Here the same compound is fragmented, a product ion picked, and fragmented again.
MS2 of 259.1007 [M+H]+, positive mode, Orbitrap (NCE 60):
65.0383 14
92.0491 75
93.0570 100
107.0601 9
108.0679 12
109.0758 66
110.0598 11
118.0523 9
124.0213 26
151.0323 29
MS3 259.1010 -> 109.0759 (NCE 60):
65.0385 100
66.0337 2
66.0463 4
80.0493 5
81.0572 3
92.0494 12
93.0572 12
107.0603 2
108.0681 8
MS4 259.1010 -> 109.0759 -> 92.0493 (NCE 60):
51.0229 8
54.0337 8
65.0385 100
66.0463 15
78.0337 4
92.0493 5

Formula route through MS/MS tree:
C13H15N4S+ -(C7H6N2S)-> C6H9N2+ -(H3N)-> C6H6N+
1. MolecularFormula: C13H14N4S
2. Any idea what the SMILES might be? Nc1ccc(N=C(S)Nc2ccc(N)cc2)cc1
3. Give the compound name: 1,3-bis(4-aminophenyl)thiourea
